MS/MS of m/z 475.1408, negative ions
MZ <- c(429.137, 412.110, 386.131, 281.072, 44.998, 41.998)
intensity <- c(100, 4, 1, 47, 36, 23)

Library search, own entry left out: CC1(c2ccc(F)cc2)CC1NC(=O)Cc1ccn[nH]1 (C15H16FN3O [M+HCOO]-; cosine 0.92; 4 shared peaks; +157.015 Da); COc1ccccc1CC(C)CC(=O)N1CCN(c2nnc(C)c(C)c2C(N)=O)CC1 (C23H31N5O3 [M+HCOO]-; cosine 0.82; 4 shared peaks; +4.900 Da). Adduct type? [M+HCOO]-. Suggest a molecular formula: C24H19FN4O3. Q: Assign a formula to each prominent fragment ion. 429.137 C24H18FN4O3-, 412.110 C24H15FN3O3-, 41.998 CNO-. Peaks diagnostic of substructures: 41.998 = cyanate. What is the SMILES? NC(=O)Nc1ccc(CNC(=O)c2ccccc2-c2ncc(-c3ccc(F)cc3)o2)cc1. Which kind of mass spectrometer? Orbitrap ID-X. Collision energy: NCE 15.
